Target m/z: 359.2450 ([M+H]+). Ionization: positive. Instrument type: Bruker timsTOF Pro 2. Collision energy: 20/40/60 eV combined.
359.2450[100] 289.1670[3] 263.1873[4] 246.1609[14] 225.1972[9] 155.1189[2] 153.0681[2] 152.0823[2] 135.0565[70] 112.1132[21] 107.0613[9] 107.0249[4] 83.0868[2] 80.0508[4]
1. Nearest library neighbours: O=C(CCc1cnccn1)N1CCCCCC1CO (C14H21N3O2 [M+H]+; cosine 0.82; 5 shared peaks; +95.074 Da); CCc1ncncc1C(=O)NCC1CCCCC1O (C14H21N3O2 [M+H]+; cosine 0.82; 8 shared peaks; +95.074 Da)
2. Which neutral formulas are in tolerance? C20H30N4O2 (+2.4 ppm), C19H35ClN2O2 (-2.7 ppm), C14H32F2N4O4 (-4.0 ppm), C15H31ClN8 (+4.8 ppm), C17H31F5N2 (-8.4 ppm); 24 CHNOPSFCl formulas within 10 ppm
3. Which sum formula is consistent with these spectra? C20H30N4O2
4. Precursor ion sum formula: C20H31N4O2+
5. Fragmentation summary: 246.1609 C14H20N3O+; 225.1972 C13H25N2O+; 135.0565 C7H7N2O+; 112.1132 C7H14N+; 107.0613 C6H7N2+
6. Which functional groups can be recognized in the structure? amide, piperidine, imidazole
7. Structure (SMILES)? CC1(CC(=O)NC2CCN(C(=O)c3c[nH]c(C4CC4)n3)CC2(C)C)CC1
